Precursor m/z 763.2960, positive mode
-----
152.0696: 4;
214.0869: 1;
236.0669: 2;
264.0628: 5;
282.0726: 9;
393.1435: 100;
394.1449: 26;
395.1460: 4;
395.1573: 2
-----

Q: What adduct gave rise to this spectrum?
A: [2M+Na]+
Q: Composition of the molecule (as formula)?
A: C20H22N2O5
Q: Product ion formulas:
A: 264.0628 C14H11NNaO3+, 152.0696 C8H10NO2+
Q: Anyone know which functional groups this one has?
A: carboxylic acid; amide; benzene ring; piperidine; furan
Q: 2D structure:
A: O=C(C(Cc1ccccc1)NC(=O)c1ccco1)N1CCCC(C(=O)O)C1
Q: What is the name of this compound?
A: 1-{2-[(furan-2-yl)formamido]-3-phenylpropanoyl}piperidine-3-carboxylic acid
Q: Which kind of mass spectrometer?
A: Bruker timsTOF Pro 2
Q: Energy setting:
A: 60 eV
Q: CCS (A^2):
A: 266.5
